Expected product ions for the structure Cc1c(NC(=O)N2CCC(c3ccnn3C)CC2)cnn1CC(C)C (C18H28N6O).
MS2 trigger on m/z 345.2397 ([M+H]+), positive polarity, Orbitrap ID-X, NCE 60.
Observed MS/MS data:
55.0543 → 5 / 56.0496 → 10 / 57.0700 → 44 / 81.0448 → 8 / 84.0808 → 25 / 124.0506 → 100 / 166.1341 → 7 / 180.1133 → 11
